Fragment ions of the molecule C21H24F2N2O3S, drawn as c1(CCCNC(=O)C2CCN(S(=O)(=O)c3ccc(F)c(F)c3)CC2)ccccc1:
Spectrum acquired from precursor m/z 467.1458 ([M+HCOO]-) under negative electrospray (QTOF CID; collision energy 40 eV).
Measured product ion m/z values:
+++ [30-100%]:
176.9823 [C6H3F2O2S-] 191.9934 [C6H4F2NO2S-] 421.1407 [C21H23F2N2O3S-]
++ [5-30%]:
113.0222 [C6H3F2-] 422.1397
+ [0-5%]:
286.0361 [C12H10F2NO3S-]
